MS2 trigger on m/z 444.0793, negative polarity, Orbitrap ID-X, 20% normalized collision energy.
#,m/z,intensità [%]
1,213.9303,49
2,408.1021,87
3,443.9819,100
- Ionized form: [M+Cl]-
- Neutral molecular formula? C21H19N3O4S
